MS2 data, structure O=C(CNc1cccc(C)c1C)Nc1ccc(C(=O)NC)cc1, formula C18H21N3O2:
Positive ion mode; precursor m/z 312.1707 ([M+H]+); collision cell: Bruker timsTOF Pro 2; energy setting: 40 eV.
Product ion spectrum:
| mz | I | ion |
| ---: | ---: | ---: |
| 79.054 | 3 | C6H7+ |
| 91.054 | 2 | C7H7+ |
| 94.065 | 4 | C6H8N+ |
| 105.070 | 13 | C8H9+ |
| 107.086 | 3 | C8H11+ |
| 120.045 | 17 | C7H6NO+ |
| 121.089 | 2 | C8H11N+ |
| 134.097 | 100 | C9H12N+ |
| 151.087 | 5 | C8H11N2O+ |
CCS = 184.2
